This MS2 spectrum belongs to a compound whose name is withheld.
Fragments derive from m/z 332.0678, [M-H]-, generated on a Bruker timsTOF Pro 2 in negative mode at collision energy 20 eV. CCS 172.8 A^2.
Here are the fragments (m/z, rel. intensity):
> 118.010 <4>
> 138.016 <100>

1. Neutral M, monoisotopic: 333.0747
2. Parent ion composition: C16H12F2N3OS-
3. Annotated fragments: 138.016 C7H2F2N-; 118.010 C7HFN-
4. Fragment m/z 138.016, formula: C7H2F2N-
5. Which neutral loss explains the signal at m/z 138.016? C9H10N2OS
6. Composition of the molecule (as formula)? C16H13F2N3OS
7. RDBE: 11
8. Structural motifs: amide; nitrile; benzene ring; thiazole; aryl fluoride
9. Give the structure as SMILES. N#Cc1cc(F)c(C(=O)NC2(c3nccs3)CCCC2)c(F)c1
